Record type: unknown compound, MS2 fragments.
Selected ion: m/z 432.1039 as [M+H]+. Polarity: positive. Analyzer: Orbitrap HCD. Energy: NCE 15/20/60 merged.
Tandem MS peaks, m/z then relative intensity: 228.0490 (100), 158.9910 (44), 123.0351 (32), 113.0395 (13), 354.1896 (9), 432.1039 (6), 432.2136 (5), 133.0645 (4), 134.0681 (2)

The [M+H]+ assignment implies a neutral mass of 432.1039 - 1.0073 = 431.0966 Da.
Taking C20H18FN3O5S from the 125 candidates at 5 ppm (+3.5 ppm error, RDBE 13).
Formulas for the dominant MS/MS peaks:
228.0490 C10H11FNO2S+, loss of C10H8N2O3
158.9910 C6H4FO2S+, loss of C14H15N3O3
Substructure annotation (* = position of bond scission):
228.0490 *C1CCCN1S(=O)(=O)c1ccc(F)cc1
158.9910 *S(=O)(=O)c1ccc(F)cc1
These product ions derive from C1(=O)c2c(NC(=O)C3CCCN3S(=O)(=O)c3ccc(F)cc3)cccc2C(=O)N1C, molecular formula C20H18FN3O5S.
